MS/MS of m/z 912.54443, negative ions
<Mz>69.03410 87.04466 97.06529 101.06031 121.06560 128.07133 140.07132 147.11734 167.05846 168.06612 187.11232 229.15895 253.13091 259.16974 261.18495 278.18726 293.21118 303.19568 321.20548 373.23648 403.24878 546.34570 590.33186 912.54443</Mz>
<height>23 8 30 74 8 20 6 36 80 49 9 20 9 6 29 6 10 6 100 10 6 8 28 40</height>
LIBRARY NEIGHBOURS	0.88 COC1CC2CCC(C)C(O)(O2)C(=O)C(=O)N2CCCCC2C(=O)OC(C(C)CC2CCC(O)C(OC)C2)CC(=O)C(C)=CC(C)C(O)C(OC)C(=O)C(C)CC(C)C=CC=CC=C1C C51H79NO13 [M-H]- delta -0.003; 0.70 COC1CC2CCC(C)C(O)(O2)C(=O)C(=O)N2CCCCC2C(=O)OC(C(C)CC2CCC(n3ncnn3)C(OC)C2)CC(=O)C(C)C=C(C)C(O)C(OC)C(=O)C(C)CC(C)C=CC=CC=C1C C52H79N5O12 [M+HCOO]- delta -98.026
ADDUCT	[M-H]-
FORMULA	C51H79NO13
PRECURSOR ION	C51H78NO13-
FRAGMENTS	321.20548 C19H29O4-, 168.06612 C8H10NO3-, 167.05846 C8H9NO3-, 101.06031 C5H9O2-, 97.06529 C6H9O-
SMILES	C(CC1CCC(C)C(O)(C(=O)C(=O)N2CCCCC2C(=O)O)O1)(OC)C(C)=CC=CC=CC(C)CC(C)C(=O)C(OC)C(O)C(C)=CC(C)C(=O)C=CC(C)CC1CCC(O)C(OC)C1
NAME	Seco Rapamycin
INSTRUMENT	Orbitrap ID-X
COLLISION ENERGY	NCE 20/30/60 merged
